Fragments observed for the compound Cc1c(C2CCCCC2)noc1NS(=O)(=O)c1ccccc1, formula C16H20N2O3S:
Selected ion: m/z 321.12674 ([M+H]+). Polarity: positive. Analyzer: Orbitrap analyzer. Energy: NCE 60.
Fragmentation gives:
strong (>30%): 55.05400 67.05390 83.08518 95.04878 95.08516 125.07057
medium (5-30%): 54.03359 77.03825 79.05389 82.02836 91.05387 93.06953 94.06476 97.03924 105.04433
